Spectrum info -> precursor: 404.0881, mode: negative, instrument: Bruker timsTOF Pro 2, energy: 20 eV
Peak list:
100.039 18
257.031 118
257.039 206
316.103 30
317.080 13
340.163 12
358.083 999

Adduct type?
[M+HCOO]-
Monoisotopic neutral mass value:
359.0893
Which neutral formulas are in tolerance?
C15H13F4N3O3 (+1.7 ppm), C13H18FN5O2S2 (+3.6 ppm), C9H14F4N7O2P (+4.5 ppm), C18H18NO5P (-6.6 ppm), C11H20Cl2FN5O3 (-7.9 ppm); 110 CHNOPSFCl formulas within 10 ppm
Anyone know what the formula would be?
C15H13F4N3O3
Annotate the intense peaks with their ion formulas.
358.083 C15H12F4N3O3-
Identify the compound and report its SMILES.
CC(=O)N1CC(O)CC1c1nc(-c2cc(F)ccc2C(F)(F)F)no1
